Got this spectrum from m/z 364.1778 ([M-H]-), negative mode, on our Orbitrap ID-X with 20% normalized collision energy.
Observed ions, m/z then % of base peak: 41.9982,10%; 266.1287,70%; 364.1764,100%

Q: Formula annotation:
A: C20H23N5O2
Q: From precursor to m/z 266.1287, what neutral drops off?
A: C4H6N2O
Q: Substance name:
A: N-[1-(3-ETHYL-1,2,4-OXADIAZOL-5-YL)CYCLOHEXYL]-3-PHENYL-1H-PYRAZOLE-5-CARBOXAMIDE
Q: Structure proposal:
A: CCc1noc(C2(NC(=O)c3cc(-c4ccccc4)n[nH]3)CCCCC2)n1
